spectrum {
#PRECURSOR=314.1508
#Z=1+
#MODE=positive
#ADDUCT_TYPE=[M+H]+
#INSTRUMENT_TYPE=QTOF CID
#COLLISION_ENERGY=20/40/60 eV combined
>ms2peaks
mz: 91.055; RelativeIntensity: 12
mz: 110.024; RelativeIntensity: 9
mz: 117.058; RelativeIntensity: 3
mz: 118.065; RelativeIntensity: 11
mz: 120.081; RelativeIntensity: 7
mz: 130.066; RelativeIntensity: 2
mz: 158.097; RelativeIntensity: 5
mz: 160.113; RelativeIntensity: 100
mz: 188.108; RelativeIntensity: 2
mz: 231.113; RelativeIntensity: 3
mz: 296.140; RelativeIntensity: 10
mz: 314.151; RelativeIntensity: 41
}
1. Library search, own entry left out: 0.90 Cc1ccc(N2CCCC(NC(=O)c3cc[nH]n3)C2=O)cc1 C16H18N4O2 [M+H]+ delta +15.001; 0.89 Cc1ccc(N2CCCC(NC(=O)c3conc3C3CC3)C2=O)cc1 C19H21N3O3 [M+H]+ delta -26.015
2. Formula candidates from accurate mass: C17H19N3O3 (+2.8 ppm), C11H20N7O2P (+6.1 ppm), C14H23N3O3S (-7.9 ppm), C14H20F5NO (-9.5 ppm); 34 CHNOPSFCl formulas within 10 ppm
3. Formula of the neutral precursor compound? C17H19N3O3
4. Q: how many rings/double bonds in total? 10
5. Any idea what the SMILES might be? Cc1ccc(N2CCCC(NC(=O)c3cc(C)on3)C2=O)cc1
